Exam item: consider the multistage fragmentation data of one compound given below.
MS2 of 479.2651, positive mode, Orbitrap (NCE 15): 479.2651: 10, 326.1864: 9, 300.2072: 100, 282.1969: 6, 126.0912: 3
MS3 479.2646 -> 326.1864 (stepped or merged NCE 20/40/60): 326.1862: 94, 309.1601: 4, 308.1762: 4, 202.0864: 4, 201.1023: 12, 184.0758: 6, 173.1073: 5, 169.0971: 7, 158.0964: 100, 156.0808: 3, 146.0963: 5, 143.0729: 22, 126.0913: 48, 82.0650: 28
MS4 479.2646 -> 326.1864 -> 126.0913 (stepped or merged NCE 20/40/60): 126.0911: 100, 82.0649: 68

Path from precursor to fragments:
C27H35N4O4+ -(C8H11NO2)-> C19H24N3O2+ -(C12H12N2O)-> C7H12NO+
Adduct: [M+H]+
Formula: C27H34N4O4
Smiles: COC(=O)c1c(C)[nH]c(C(=O)N2CCC(CC(=O)NCCc3c[nH]c4ccc(C)cc34)CC2)c1C
